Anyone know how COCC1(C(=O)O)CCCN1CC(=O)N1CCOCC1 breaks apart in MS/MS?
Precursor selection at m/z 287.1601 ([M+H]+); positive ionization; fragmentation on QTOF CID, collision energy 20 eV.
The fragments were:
114.092 5
126.092 3
144.103 3
172.098 100
241.155 84
255.135 7
287.161 68
